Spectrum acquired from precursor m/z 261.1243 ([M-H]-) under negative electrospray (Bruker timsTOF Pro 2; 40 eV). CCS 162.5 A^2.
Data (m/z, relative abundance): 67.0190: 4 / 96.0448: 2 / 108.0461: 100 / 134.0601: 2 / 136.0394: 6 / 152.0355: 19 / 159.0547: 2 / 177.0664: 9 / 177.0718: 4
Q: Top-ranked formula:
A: C14H18N2O3
Q: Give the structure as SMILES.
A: Cc1ccc(C(=O)N2CCOC3CCCC32)c(=O)[nH]1
Q: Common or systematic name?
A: 6-methyl-3-{octahydrocyclopenta[b][1,4]oxazine-4-carbonyl}-1,2-dihydropyridin-2-one
